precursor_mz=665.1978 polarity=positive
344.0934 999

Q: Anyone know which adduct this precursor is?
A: [2M+Na]+
Q: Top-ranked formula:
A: C16H19NO4S
Q: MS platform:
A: Bruker timsTOF Pro 2
Q: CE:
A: 40 eV
Q: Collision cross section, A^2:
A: 263.4
